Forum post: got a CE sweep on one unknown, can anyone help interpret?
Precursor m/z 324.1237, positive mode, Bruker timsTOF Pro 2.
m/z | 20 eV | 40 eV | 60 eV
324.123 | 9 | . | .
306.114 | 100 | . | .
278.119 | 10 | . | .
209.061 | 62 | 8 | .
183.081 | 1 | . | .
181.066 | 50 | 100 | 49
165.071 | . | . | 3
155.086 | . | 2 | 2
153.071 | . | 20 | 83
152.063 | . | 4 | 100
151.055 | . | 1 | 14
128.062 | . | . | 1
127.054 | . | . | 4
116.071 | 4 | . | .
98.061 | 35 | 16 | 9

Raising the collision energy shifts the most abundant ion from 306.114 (C19H16NO3+) to 152.063 (C12H8+).
The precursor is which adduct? [M+H]+
Which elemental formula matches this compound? C19H17NO4
Q: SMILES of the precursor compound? O=C(Cc1cc2c(ccc3ccccc32)o1)NC1CC(C(=O)O)C1
